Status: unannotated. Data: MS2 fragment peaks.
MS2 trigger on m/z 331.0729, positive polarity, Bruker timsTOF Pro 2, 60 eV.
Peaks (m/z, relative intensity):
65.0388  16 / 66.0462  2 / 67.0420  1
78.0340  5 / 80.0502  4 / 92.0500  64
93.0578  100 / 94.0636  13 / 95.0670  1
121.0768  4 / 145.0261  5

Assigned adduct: [M+H]+. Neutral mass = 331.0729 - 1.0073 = 330.0656 Da.
Formula: C14H13F3N2O2S, +1.9 ppm, RDBE 8 (one of 99 candidates at 10 ppm).
What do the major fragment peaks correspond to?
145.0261 C7H4F3+, loss of C7H10N2O2S
93.0578 C6H7N+, loss of C8H7F3NO2S
92.0500 C6H6N+, loss of C8H8F3NO2S
78.0340 C5H4N+, loss of C9H10F3NO2S
Portions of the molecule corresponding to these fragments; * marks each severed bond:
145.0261 *c1ccc(C(F)(F)F)cc1
93.0578 *Cc1ccccn1
92.0500 *Cc1ccccn1
78.0340 *c1ccccn1
Here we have N-methyl-N-[(pyridin-2-yl)methyl]-4-(trifluoromethyl)benzene-1-sulfonamide, C14H13F3N2O2S, whose SMILES is CN(Cc1ccccn1)S(=O)(=O)c1ccc(C(F)(F)F)cc1.
